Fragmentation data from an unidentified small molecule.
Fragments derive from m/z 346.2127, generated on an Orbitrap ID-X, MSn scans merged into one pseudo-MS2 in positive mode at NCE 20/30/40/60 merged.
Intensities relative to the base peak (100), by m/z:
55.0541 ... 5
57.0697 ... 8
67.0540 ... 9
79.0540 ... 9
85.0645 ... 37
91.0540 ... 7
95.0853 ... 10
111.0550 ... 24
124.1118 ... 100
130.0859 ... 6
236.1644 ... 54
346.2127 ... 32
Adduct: [M+H]+
Neutral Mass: 345.2052
Precursor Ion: C19H28N3O3+
Formula: C19H27N3O3
Rdbe: 8
Groups: amide; pyrrolidine; pyrimidine
Name: 5-methyl-2-{[2-(oxane-2-carbonyl)-octahydrocyclopenta[c]pyrrol-3a-yl]methoxy}pyrimidine
Smiles: Cc1cnc(OCC23CCCC2CN(C(=O)C2CCCCO2)C3)nc1
